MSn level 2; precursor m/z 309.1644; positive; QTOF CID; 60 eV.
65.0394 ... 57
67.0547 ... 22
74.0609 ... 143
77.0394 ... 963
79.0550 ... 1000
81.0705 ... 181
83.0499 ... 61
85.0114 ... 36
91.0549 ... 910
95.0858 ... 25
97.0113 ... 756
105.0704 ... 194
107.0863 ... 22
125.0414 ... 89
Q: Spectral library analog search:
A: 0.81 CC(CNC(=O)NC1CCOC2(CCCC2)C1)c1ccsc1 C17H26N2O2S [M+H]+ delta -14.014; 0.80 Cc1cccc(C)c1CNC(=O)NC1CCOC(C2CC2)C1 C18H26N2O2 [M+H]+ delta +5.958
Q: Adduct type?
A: [M+H]+
Q: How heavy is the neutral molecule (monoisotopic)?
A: 308.1558
Q: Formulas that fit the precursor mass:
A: C24H20 (+2.0 ppm), C16H24N2O2S (+4.1 ppm), C18H22F2O2 (-5.4 ppm), C15H23F3O3 (-9.1 ppm); 28 CHNOPSFCl formulas within 10 ppm
Q: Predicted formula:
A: C16H24N2O2S
Q: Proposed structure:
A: CC(CNC(=O)NC1CCOC(C2CC2)C1)c1ccsc1
